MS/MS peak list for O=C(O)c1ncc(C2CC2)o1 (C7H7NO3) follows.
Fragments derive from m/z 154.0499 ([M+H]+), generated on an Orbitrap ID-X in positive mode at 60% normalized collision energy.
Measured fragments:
53.0384 100
54.0336 19 C3H4N+
55.0540 10
65.0383 14
67.0414 54 C4H5N+
69.0332 26
80.0492 30 C5H6N+
